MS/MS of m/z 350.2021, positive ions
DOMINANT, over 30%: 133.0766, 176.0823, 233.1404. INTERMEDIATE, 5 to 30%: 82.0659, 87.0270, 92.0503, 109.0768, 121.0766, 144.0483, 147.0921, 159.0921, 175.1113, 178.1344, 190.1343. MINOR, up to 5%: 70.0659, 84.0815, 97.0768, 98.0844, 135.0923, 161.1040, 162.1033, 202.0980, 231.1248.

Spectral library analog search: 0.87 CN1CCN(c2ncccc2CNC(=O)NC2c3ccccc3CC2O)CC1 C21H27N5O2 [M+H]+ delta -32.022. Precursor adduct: [M+H]+. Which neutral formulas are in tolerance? C14H25F6N3 (-1.3 ppm), C17H27N5OS (+3.4 ppm), C21H29ClFN (-7.0 ppm); 28 CHNOPSFCl formulas within 10 ppm. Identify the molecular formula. C17H27N5OS. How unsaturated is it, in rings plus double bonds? 7. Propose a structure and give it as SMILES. CN1CCN(c2ncccc2CNC(=O)N(C)C2CCSC2)CC1. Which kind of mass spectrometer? Bruker timsTOF Pro 2. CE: 40 eV. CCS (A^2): 182.8.
